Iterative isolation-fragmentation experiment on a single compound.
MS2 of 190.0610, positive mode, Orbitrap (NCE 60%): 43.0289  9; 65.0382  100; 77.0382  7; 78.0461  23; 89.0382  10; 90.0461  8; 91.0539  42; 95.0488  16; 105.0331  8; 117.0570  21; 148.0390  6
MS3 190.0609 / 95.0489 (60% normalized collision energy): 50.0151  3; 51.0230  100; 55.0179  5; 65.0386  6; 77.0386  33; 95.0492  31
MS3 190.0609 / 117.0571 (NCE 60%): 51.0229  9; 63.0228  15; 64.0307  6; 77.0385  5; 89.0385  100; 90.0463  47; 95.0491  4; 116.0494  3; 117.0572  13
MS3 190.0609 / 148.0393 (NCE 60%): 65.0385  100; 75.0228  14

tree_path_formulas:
C9H8N3O2+, minus C3HN3O gives C6H7O+
C9H8N3O2+, minus CH2N2 gives C8H6NO2+
- Precursor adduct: [M+H]+
- What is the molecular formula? C9H7N3O2
- SMILES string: O=C(O)c1ccc(-n2ccnn2)cc1
